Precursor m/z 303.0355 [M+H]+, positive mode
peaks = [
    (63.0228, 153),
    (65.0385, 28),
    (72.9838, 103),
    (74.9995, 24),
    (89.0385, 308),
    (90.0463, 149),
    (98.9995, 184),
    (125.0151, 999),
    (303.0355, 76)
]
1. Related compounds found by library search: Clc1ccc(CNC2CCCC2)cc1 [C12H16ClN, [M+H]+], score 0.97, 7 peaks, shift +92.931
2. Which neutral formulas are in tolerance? C15H11ClN2OS (+0.5 ppm), C10H8F2N4O3S (-1.0 ppm), C8H11FO11 (-1.0 ppm); 34 CHNOPSFCl formulas within 5 ppm
3. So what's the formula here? C15H11ClN2OS
4. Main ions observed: 125.0151 C7H6Cl+; 90.0463 C7H6+; 89.0385 C7H5+
5. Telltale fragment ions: 125.0151 = chlorobenzyl
6. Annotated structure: O=c1nc(SCc2cccc(Cl)c2)[nH]c2ccccc12
7. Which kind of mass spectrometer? Orbitrap ID-X, MSn scans merged into one pseudo-MS2
8. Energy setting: merged NCE 20/30/40/60
